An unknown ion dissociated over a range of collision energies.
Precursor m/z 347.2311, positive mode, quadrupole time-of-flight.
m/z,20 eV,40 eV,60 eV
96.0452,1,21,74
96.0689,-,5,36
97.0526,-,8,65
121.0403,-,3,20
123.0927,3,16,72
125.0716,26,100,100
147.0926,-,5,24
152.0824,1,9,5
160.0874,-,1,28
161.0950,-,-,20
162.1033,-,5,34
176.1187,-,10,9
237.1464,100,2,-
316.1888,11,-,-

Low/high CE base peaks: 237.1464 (C10H17N6O+) / 125.0716 (C6H9N2O+).
1. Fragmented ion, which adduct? [M+H]+
2. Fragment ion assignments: 316.1888 C15H22N7O+; 237.1464 C10H17N6O+; 176.1187 C10H14N3+; 162.1033 C9H12N3+; 160.0874 C9H10N3+; 147.0926 C9H11N2+; 125.0716 C6H9N2O+; 123.0927 C7H11N2+
3. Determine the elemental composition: C16H26N8O
4. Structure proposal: CCCn1nnnc1CNC1CC(=O)N(C)C1c1c(C)nn(C)c1C
